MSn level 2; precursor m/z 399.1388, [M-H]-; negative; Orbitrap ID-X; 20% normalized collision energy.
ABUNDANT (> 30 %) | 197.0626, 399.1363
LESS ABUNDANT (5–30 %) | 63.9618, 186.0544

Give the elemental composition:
C21H24N2O4S
Name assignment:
N-[(2,3,5,6-tetramethylphenyl)sulfonyl]tryptophan
Inferred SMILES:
Cc1cc(C)c(C)c(S(=O)(=O)NC(Cc2c[nH]c3ccccc23)C(=O)O)c1C
